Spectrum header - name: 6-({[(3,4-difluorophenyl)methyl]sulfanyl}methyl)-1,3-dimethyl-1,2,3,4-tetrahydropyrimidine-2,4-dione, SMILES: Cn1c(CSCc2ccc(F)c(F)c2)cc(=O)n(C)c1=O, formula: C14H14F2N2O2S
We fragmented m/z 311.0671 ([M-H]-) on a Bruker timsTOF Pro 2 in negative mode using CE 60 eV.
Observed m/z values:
BEGIN PEAKS
	m/z 83.990 (I 5)
	m/z 111.986 (I 14)
	m/z 127.009 (I 3)
	m/z 138.044 (I 48)
	m/z 169.009 (I 100)
END PEAKS
